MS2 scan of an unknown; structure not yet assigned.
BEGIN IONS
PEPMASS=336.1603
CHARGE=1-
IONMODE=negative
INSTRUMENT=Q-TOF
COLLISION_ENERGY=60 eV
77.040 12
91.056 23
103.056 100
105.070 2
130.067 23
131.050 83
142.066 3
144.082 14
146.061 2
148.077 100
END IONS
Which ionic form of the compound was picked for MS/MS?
[M-H]-
What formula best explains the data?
C21H23NO3
Present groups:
carboxylic acid, amide, benzene ring
Assigned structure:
CC1(NC(=O)CCc2ccccc2C(=O)O)CCCc2ccccc21
